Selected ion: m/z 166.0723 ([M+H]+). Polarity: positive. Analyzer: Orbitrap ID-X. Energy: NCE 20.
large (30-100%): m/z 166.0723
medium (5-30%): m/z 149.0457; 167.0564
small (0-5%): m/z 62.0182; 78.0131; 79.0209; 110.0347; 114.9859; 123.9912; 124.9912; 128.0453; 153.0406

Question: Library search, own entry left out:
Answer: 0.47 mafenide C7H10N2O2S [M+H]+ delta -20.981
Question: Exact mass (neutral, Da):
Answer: 165.0651
Question: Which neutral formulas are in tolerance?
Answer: C6H7N5O (-0.2 ppm), C6H15NS2 (+2.6 ppm)
Question: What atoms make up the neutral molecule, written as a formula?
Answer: C6H7N5O
Question: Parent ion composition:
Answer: C6H8N5O+
Question: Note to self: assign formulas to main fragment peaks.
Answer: 149.0457 C6H5N4O+
Question: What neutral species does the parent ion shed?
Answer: H3N (ammonia) to 149.0457
Question: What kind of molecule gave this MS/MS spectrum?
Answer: Organoheterocyclic compounds / Imidazopyrimidines
Question: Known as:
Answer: N2-Methyl-guanine
Question: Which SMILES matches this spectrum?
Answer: CNc1nc(=O)c2[nH]cnc2[nH]1
